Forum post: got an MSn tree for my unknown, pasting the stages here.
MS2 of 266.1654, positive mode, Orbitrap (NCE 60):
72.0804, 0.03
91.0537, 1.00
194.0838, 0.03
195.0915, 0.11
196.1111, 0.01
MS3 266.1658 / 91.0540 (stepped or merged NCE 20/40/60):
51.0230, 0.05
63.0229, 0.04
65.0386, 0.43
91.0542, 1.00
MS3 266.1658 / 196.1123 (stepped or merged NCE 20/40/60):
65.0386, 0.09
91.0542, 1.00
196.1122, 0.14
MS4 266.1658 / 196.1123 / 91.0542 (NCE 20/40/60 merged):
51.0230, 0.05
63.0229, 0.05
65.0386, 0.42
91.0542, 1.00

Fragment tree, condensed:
C17H20N3+, minus C10H13N3 gives C7H7+
C17H20N3+, minus C3H6N2 gives C14H14N+, minus C7H7N gives C7H7+
1. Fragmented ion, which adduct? [M+H]+
2. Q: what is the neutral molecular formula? C17H19N3
3. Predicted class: Benzenoids > Benzene and substituted derivatives > Phenylmethylamines
4. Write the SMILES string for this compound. c1ccc(CN(CC2=NCCN2)c2ccccc2)cc1
5. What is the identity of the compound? antazoline
